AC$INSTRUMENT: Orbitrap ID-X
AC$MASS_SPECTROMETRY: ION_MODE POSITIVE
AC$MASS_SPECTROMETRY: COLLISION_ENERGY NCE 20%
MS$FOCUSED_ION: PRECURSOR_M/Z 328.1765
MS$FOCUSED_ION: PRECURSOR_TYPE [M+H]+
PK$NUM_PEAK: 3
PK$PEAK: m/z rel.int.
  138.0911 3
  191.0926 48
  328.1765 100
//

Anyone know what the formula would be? C17H21N5O2. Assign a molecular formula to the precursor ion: C17H22N5O2+. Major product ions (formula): 191.0926 C9H11N4O+, 138.0911 C8H12NO+. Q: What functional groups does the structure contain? methoxy, urea, benzene ring, pyrrolidine, pyrimidine. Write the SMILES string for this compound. COc1ccc(C)cc1NC(=O)Nc1cnc(N2CCCC2)nc1.
